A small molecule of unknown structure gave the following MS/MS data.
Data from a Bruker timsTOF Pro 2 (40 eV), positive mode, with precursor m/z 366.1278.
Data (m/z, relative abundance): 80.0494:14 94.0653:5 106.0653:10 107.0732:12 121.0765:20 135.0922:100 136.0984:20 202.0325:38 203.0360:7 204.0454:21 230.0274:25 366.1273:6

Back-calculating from [M+H]+, 366.1278 - 1.0073 yields a neutral mass of 365.1205 Da.
formula_candidates=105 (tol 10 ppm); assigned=C20H19N3O2S; error=+2.0 ppm; rdbe=13
Annotated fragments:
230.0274 C12H8NO2S+, loss of C8H12N2
202.0325 C11H8NOS+, loss of C9H12N2O
135.0922 C8H11N2+, loss of C12H9NO2S
121.0765 C7H9N2+, loss of C13H11NO2S
107.0732 C7H9N+, loss of C13H11N2O2S
106.0653 C7H8N+, loss of C13H12N2O2S
80.0494 C5H6N+, loss of C15H14N2O2S
Q: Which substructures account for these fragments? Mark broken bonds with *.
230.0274 *C(=O)c1cnc(-c2ccc3c(c2)CCO3)s1
202.0325 *c1cnc(-c2ccc3c(c2)CCO3)s1
135.0922 *N(C)C(C)c1ccncc1
107.0732 *C(C)c1ccncc1
Spectrum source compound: CC(c1ccncc1)N(C)C(=O)c1cnc(-c2ccc3c(c2)CCO3)s1, C20H19N3O2S.
Heads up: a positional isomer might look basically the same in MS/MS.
